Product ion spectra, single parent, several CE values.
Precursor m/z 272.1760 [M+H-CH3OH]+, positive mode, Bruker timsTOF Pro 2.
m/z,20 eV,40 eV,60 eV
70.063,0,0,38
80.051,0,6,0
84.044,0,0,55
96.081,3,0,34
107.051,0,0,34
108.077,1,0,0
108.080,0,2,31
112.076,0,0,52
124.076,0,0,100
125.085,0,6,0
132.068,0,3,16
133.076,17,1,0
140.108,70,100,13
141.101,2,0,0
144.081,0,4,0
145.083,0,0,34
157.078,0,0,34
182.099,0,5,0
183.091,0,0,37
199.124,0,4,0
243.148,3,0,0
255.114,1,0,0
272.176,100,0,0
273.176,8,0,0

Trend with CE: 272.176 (C16H22N3O+) dominant early, 124.076 (C7H10NO+) dominant late.
Chemical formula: C17H25N3O2
What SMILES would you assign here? COC(CN1CCCCC1c1nc2ccccc2n1C)OC
